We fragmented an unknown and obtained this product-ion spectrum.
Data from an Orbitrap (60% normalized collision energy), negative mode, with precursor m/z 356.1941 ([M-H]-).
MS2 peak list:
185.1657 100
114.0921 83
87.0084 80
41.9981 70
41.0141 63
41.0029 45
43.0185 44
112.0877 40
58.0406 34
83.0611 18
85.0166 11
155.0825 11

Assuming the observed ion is [M-H]-, M is 356.1941 + 1.0073 = 357.2014 Da.
Within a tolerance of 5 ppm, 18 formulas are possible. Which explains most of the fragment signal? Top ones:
C15H27N5O5 +0.4 ppm, 100%
C13H29F2N5O2S +1.0 ppm, 100%
C12H28FN5O6 -2.8 ppm, 98%
C10H28ClN9O3 +2.8 ppm, 98%
Result: C15H27N5O5 (+0.4 ppm, RDBE 5). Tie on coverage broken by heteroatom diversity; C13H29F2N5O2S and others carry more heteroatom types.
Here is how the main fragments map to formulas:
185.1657 C10H21N2O-, loss of C5H5N3O4
114.0921 C6H12NO-, loss of C9H14N4O4
87.0084 C3H3O3-, loss of C12H23N5O2
41.9981 CNO-, loss of C14H26N4O4; cyanate
41.0141 CHN2-, loss of C14H25N3O5
Q: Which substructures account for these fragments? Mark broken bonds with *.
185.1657 *CCCCNC(=O)C(CC(C)C)N*
87.0084 *C1OC1C(=O)O
Class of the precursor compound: Oxirane carboxylic acids and derivatives
ID: CC(C)CC(NC(=O)C1OC1C(=O)O)C(=O)NCCCCN=C(N)N  FORMULA: C15H27N5O5
